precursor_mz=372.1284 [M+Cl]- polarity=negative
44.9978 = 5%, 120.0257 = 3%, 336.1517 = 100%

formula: C20H20FN3O
smiles: CC1CCCCN1c1ccc(NC(=O)c2ccc(C#N)cc2F)cc1
instrument: Orbitrap ID-X
collision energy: 15% (normalized)
